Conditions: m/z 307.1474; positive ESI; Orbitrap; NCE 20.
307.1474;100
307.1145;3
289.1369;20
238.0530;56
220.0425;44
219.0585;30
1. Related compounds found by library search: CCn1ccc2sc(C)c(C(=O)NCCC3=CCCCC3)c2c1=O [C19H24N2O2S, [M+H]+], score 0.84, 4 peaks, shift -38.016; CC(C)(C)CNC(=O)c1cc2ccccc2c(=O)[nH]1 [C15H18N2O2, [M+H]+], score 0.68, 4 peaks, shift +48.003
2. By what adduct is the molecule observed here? [M+H]+
3. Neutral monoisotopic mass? 306.1402
4. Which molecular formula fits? C16H22N2O2S
5. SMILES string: CCn1ccc2sc(C)c(C(=O)NCCC(C)C)c2c1=O
